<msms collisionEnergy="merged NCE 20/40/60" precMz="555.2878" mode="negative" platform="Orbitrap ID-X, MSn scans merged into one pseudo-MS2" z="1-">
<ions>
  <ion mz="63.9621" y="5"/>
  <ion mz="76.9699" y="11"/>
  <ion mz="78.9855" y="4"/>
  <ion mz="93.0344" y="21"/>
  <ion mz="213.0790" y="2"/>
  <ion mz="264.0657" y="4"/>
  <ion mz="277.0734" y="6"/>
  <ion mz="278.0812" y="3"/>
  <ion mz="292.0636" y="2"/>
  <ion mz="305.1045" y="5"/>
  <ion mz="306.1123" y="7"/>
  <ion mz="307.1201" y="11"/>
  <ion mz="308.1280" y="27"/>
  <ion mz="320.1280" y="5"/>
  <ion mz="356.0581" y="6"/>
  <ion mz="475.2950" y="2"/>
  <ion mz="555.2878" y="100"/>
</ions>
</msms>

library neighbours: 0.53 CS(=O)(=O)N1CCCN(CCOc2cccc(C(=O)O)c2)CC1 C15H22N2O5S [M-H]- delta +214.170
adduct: [M-H]-
neutral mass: 556.2971
candidate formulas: C27H37F5N6O (+0.3 ppm), C19H41F5N8O3S (+1.5 ppm), C25H42F5N4O2P (-2.7 ppm), C31H44N2O5S (-3.6 ppm); 140 CHNOPSFCl formulas within 5 ppm
formula: C31H44N2O5S
precursor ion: C31H43N2O5S-
rdbe: 11
name: Dronedarone
smiles: CCCCc1oc2ccc(NS(C)(=O)=O)cc2c1C(=O)c1ccc(OCCCN(CCCC)CCCC)cc1
